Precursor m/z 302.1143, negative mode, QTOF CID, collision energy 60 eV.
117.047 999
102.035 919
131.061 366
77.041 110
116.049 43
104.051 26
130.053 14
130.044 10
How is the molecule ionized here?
[M-H]-
Identify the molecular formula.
C15H17N3O4
Note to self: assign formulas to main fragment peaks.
131.061 C8H7N2-; 117.047 C7H5N2-; 102.035 C7H4N-
Which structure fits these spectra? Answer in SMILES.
C1COC(CC(=O)O)CN1C(=O)Cn1ncc2ccccc21
Which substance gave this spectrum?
2-{4-[2-(1H-indazol-1-yl)acetyl]morpholin-2-yl}acetic acid
